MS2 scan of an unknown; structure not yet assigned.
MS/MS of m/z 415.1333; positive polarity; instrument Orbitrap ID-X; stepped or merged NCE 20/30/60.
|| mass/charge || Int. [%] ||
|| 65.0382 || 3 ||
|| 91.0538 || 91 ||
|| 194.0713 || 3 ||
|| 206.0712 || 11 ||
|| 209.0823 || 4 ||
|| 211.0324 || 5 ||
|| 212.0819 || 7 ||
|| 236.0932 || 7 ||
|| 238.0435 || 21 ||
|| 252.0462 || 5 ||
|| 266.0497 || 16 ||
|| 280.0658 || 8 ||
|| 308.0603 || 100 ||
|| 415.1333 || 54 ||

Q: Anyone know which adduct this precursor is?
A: [M+H]+
Q: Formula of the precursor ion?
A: C22H19N6OS+
Q: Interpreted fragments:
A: 308.0603 C15H10N5OS+, 280.0658 C14H10N5S+, 266.0497 C13H8N5S+, 236.0932 C13H10N5+, 91.0538 C7H7+
Q: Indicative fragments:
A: 91.0538 = benzyl/tropylium
Q: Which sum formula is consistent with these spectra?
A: C22H18N6OS
Q: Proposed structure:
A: O=C(CSc1nnc2c3cc(-c4ccccc4)nn3ccn12)NCc1ccccc1
Q: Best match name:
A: N-BENZYL-2-[(9-PHENYLPYRAZOLO[1,5-A][1,2,4]TRIAZOLO[3,4-C]PYRAZIN-3-YL)SULFANYL]ACETAMIDE
